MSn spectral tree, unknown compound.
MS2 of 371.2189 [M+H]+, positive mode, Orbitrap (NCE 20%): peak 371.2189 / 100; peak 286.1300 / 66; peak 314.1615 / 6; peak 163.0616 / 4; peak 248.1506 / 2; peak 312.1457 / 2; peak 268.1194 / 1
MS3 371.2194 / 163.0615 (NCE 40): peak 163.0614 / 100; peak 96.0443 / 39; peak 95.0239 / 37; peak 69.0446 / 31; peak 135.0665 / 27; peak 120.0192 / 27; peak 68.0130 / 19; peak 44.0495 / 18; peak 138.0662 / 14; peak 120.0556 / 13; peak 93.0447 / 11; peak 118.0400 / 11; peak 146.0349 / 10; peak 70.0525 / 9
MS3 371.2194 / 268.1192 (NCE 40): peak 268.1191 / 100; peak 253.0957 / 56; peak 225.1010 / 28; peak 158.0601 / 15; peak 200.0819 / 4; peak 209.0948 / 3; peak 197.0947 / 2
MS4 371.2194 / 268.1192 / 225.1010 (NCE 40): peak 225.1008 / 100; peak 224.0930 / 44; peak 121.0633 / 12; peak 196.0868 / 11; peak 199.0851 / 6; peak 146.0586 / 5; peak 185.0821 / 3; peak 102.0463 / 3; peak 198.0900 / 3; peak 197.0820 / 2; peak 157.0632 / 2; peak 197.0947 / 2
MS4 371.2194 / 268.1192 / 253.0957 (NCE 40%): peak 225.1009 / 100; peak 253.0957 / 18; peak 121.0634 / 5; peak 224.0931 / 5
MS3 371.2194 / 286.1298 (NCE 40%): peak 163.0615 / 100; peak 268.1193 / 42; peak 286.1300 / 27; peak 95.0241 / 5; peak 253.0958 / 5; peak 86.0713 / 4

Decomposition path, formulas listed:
C19H27N6O2+, minus C12H20N2O gives C7H7N4O+
C19H27N6O2+, minus C5H13NO gives C14H14N5O+, minus C2H3O gives C12H11N5+
C19H27N6O2+, minus C5H13NO gives C14H14N5O+, minus CH3 gives C13H11N5O+
C19H27N6O2+, minus C5H11N gives C14H16N5O2+
Q: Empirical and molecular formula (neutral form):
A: C19H26N6O2
Q: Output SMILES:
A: COc1ccc(NC(=O)c2cnc(N3CCN(C(C)C)CC3)nc2N)cc1
